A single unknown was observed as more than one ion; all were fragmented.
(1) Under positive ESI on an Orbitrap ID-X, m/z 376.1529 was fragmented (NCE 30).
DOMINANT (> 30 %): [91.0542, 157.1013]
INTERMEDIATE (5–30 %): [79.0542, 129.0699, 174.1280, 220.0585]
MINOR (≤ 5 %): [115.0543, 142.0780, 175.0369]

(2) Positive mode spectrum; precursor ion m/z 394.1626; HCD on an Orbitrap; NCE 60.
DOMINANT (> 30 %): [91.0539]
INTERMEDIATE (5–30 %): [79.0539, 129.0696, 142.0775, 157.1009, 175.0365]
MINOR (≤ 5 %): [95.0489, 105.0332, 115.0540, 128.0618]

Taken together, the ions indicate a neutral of 393.1562 from 376.1529 as [M+H-H2O]+; 393.1553 from 394.1626 as [M+H]+.
Formula	C21H22F3NO3
Fragments	from the [M+H]+ precursor, 175.0365 C8H6F3O+; 142.0775 C11H10+; 129.0696 C10H9+; 91.0539 C7H7+; 79.0539 C6H7+
Smiles	O=C(Cc1ccc(OC(F)(F)F)cc1)NC1CCC(O)(c2ccccc2)CC1
